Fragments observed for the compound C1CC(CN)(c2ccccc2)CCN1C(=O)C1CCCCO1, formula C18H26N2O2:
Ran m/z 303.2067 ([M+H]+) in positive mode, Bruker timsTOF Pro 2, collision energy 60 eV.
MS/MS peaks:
129.070|39 "C10H9+", 128.062|33 "C10H8+", 117.070|51 "C9H9+", 115.054|32 "C9H7+", 105.070|43 "C8H9+", 91.054|90 "C7H7+", 85.065|100 "C5H9O+", 67.054|53 "C5H7+"
Collision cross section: 174.3
